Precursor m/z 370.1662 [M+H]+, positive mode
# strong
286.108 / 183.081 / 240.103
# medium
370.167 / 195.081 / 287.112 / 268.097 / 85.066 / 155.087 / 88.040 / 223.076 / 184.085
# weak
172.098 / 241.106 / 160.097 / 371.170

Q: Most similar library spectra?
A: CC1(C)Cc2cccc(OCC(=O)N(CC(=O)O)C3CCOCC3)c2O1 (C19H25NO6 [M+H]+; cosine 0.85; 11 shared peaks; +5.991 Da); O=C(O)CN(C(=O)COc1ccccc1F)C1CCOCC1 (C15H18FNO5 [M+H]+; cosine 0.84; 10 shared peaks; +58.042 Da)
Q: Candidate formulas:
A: C16H26F3NO3S (+1.0 ppm), C13H28ClN5O3S (-3.3 ppm), C21H23NO5 (+3.5 ppm), C19H25F2NO2S (+4.1 ppm); 64 CHNOPSFCl formulas within 10 ppm
Q: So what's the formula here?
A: C21H23NO5
Q: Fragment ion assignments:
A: 286.108 C16H16NO4+, 240.103 C15H14NO2+, 183.081 C13H11O+
Q: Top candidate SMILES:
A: O=C(O)CN(C(=O)COc1ccccc1-c1ccccc1)C1CCOCC1
Q: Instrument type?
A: Bruker timsTOF Pro 2
Q: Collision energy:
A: 20 eV
Q: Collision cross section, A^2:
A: 187.2
